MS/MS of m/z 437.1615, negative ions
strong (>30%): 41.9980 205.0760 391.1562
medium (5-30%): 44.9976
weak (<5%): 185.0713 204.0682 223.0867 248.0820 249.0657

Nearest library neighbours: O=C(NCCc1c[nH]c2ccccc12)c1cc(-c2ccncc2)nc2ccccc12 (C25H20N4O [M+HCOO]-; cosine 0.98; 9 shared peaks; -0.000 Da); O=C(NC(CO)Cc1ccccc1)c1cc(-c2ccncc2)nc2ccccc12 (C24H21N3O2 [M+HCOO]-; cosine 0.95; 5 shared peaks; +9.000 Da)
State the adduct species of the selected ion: [M+HCOO]-
Formula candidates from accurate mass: C18H30Cl2N2O3 (-0.1 ppm), C25H20N4O (-1.1 ppm), C19H25ClF4N2 (-2.4 ppm), C22H26F2O2S (+2.9 ppm); 58 CHNOPSFCl formulas within 5 ppm
What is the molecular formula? C25H20N4O
rdbe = 18
Output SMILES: O=C(NCCc1c[nH]c2ccccc12)c1cc(-c2cccnc2)nc2ccccc12
MS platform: Orbitrap ID-X
Collision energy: stepped or merged NCE 15/20/60
